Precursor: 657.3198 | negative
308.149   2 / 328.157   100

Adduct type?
[2M-H]-
Determine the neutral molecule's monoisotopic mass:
329.1639
Based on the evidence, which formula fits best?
C16H24FNO5
Which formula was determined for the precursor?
C32H47F2N2O10-
What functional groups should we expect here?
carboxylic acid; amide; piperidine
What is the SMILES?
O=C(O)C1CCC(C2CCN(C(=O)C3(F)CCOCC3)CC2)O1
Instrument:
Bruker timsTOF Pro 2
CE:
stepped 20/40/60 eV
CCS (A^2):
267.5
